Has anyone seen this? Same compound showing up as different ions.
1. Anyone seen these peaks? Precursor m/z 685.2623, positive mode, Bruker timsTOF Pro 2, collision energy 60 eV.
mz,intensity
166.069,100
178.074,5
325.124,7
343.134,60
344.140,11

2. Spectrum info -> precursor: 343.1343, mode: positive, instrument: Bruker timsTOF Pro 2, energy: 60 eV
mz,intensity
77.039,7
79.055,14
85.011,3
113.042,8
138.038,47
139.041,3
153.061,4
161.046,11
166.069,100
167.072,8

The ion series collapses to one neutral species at 342.1275 from 685.2623 as [2M+H]+, 342.1270 from 343.1343 as [M+H]+.
{"formula": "C16H18N6OS", "fragments": "from the [2M+H]+ precursor, 343.134 C16H19N6OS+, 325.124 C16H17N6S+, 166.069 C9H12NS+", "smiles": "Cc1ccnc2nc(C(=O)NCCc3nc4c(s3)CCCC4)nn12"}
